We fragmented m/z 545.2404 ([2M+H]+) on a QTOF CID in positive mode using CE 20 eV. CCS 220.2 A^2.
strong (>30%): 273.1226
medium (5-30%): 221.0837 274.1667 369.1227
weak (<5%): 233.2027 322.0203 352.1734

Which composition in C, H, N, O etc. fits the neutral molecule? C15H16N2O3
Precursor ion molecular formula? C30H33N4O6+
